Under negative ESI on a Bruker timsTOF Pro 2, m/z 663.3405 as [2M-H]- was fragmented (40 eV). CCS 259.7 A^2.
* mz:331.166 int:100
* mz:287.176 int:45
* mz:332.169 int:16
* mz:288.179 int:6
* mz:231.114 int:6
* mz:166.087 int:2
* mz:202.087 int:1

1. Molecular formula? C18H24N2O4
2. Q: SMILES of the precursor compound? Cc1cc(C)c(C(=O)O)cc1NC(=O)C1CC(=O)N(CC(C)C)C1
